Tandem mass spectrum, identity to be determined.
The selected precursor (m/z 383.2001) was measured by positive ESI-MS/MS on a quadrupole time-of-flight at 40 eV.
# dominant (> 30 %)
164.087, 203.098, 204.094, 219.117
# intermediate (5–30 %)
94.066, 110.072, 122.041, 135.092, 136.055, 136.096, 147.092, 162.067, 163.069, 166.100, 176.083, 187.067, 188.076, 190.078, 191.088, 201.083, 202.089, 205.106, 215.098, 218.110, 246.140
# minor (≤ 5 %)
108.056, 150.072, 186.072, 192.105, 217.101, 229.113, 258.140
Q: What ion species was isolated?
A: [M+H]+
Q: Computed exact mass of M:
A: 382.1917
Q: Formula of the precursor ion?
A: C20H24FN6O+
Q: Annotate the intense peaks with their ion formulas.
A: 246.140 C14H17FN3+; 204.094 C11H11FN3+; 203.098 C12H12FN2+; 190.078 C10H9FN3+; 110.072 C5H8N3+
Q: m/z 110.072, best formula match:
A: C5H8N3+
Q: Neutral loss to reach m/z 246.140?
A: C6H7N3O
Q: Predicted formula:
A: C20H23FN6O
Q: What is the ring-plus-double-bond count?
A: 12
Q: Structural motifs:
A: lactam; benzene ring; pyrazole; aryl fluoride
Q: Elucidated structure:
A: C(C)Cc1c(NC2CCN(c3cnn(C)c3)C2=O)cnn1-c1ccc(F)cc1
